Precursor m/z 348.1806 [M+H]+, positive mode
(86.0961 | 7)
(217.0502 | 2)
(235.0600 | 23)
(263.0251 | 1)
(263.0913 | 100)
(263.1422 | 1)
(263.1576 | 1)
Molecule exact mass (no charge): 347.1733
Composition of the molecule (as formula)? C19H25NO5
functional_groups: ester; phenol; methoxy; tertiary amine; benzene ring; piperidine; furan
Structure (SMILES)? CCOC(=O)c1c(C)oc2c(CN3CCCCC3)cc(OC)c(O)c12
Instrument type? Orbitrap ID-X
Collision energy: NCE 20%
